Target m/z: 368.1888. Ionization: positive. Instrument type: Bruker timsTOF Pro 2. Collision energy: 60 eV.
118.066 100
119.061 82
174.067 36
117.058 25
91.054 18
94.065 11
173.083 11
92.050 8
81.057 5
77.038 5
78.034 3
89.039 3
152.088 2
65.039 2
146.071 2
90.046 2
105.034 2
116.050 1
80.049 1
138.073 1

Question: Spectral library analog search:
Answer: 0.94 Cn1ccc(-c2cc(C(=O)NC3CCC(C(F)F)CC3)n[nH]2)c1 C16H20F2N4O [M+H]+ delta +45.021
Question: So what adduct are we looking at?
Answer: [M+H]+
Question: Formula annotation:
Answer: C20H22FN5O
Question: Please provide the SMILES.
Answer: CC1CN(c2cccc(F)c2)CCN1C(=O)c1cc(-c2ccn(C)c2)[nH]n1
